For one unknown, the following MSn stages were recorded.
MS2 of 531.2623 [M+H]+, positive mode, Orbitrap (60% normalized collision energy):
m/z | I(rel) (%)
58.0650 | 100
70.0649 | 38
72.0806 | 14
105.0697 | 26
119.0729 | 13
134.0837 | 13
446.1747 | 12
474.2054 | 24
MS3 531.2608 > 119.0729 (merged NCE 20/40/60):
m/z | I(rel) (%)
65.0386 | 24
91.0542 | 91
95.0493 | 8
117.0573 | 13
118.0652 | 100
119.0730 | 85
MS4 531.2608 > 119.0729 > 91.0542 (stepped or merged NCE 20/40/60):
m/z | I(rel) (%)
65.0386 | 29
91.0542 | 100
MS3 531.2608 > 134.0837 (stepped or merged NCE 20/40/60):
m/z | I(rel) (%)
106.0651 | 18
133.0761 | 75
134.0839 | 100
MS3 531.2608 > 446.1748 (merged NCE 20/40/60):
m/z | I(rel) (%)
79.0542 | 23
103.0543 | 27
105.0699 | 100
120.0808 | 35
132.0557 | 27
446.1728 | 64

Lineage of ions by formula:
C31H31N8O+ -(C23H22N7O)-> C8H9N+ -(CH2N)-> C7H7+
C31H31N8O+ -(C23H21N6O)-> C8H10N2+
C31H31N8O+ -(C5H11N)-> C26H20N7O+
Question: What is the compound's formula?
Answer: C31H30N8O
Question: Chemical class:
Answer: Diazinanes / Piperazines
Question: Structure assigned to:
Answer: Lck Inhibitor
Question: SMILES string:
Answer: Cc1cccc(C)c1-n1c(=O)c2cnc(Nc3ccc(N4CCN(C)CC4)cc3)nc2n2c3ccccc3nc12
